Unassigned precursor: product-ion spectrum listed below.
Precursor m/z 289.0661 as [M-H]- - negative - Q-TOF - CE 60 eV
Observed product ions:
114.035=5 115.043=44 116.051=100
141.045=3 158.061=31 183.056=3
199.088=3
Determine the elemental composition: C14H14N2O3S
Deduced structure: O=C(NC1(C(=O)O)CCSC1)c1ccc2[nH]ccc2c1
